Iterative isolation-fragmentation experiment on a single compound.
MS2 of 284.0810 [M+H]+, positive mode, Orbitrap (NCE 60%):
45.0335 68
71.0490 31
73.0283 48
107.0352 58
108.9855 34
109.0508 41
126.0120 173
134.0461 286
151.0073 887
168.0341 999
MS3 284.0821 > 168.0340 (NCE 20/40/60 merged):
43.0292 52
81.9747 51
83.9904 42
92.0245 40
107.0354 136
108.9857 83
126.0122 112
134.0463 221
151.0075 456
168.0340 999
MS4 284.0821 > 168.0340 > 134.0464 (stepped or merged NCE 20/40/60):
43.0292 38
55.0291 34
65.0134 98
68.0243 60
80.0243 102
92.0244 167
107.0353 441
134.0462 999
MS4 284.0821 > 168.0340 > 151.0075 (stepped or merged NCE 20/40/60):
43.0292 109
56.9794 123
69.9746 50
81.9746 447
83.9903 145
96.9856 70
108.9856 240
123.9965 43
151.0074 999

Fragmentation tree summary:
C10H14N5O3S+ -(C5H8O3)-> C5H6N5S+ -(H2S)-> C5H4N5+
C10H14N5O3S+ -(C5H8O3)-> C5H6N5S+ -(H3N)-> C5H3N4S+
Top-ranked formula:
C10H13N5O3S
Structure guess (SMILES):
Nc1nc(S)c2ncn(C3CC(O)C(CO)O3)c2n1
